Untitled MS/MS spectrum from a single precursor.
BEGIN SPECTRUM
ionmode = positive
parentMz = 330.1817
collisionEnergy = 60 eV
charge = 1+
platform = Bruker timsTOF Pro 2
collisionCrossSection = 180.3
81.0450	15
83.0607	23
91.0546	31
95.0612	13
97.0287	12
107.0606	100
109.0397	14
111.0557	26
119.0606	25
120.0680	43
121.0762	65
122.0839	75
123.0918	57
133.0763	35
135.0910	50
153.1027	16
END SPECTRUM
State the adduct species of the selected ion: [M+H]+
Empirical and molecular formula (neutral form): C18H23N3O3
Which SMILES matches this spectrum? Cc1ccc(OCCNC(=O)C2CCOC2c2nccn2C)cc1
